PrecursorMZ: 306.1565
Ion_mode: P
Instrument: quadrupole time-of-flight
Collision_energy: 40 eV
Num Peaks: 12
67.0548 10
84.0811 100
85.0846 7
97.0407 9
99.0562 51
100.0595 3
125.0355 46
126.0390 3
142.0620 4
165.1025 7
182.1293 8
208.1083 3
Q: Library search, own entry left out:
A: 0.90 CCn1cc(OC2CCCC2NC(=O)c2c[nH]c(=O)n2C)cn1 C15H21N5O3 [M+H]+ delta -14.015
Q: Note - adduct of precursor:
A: [M+H]+
Q: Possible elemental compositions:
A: C14H19N5O3 (+1.4 ppm), C13H24ClN3O3 (-4.6 ppm), C12H16FN9 (-6.7 ppm); 18 CHNOPSFCl formulas within 10 ppm
Q: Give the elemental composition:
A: C14H19N5O3
Q: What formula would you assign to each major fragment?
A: 125.0355 C5H5N2O2+, 99.0562 C4H7N2O+, 84.0811 C5H10N+
Q: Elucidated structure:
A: c1(C(=O)NC2CCCC2Oc2cnn(C)c2)c[nH]c(=O)n1C
